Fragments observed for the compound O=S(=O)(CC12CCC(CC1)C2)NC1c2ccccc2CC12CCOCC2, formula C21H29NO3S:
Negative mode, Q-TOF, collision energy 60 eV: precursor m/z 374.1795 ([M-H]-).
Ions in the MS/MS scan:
strong (>30%): 188.076 78.973
medium (5-30%): 63.962
CCS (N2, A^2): 192.1
